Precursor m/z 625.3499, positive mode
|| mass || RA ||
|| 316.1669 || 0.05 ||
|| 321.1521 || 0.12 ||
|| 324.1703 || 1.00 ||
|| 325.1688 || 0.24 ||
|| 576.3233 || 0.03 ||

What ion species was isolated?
[2M+Na]+
What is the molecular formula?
C17H23N3O2
Instrument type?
Bruker timsTOF Pro 2
Which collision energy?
20 eV
Collision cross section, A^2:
232.5
